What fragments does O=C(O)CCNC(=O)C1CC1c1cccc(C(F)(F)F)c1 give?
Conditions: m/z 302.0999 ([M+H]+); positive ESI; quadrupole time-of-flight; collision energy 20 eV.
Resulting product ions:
(90.0554 | 4);(144.0577 | 2);(185.0582 | 2);(193.0468 | 9);(213.0529 | 100);(242.0796 | 4);(284.0903 | 21);(302.1003 | 4)
Ion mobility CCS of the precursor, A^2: 172.3
